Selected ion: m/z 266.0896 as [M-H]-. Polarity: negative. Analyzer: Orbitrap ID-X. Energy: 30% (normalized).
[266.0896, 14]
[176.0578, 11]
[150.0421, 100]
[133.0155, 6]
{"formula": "C10H13N5O4", "precursor_ion": "C10H12N5O4-", "class": "Purine 2-deoxyribonucleosides", "np_class": "Carbohydrates; Nucleosides; Purine nucleos(t)ides", "groups": "alcohol; imidazole; pyrimidine", "smiles": "Nc1nc(=O)c2ncn(C3CC(O)C(CO)O3)c2[nH]1", "name": "Deoxyguanosine"}
